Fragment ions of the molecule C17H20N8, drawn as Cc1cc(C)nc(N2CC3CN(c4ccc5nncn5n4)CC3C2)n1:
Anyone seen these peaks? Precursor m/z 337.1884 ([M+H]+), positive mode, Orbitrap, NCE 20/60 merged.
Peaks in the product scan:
m/z: 82.0650, 109.0760, 121.0508, 124.0869, 136.0869, 148.0618, 150.1026, 162.0774, 174.1027, 186.1027, 188.1183, 337.1882
Height: 3, 4, 12, 2, 12, 4, 21, 5, 8, 3, 7, 100
